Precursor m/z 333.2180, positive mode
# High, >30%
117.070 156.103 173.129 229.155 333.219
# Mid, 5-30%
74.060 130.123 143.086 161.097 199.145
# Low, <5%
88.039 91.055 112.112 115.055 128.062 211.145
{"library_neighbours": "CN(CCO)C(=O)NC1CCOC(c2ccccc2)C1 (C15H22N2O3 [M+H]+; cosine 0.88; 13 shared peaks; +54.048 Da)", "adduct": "[M+H]+", "candidate_formulas": "C19H28N2O3 (+2.2 ppm), C18H33ClO3 (-3.3 ppm), C14H29ClN6O (+4.8 ppm), C17H25FN6 (-5.3 ppm); 19 CHNOPSFCl formulas within 10 ppm", "formula": "C19H28N2O3", "precursor_ion": "C19H29N2O3+", "fragments": "229.155 C11H21N2O3+, 173.129 C8H17N2O2+, 156.103 C8H14NO2+, 143.086 C11H11+, 117.070 C9H9+", "smiles": "CC1CC(CO)CN(C(=O)NC2CCOC(c3ccccc3)C2)C1", "instrument": "Bruker timsTOF Pro 2", "collision_energy": "20 eV", "ccs": "184.2"}
